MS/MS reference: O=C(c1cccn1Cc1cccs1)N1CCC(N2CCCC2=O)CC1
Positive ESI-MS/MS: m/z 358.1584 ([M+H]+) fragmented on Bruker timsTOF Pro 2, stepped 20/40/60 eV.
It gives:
358.159	13	C19H24N3O2S+
195.114	26	C10H15N2O2+
190.033	72	C10H8NOS+
169.134	14	C9H17N2O+
124.077	3	C7H10NO+
97.012	100	C5H5S+
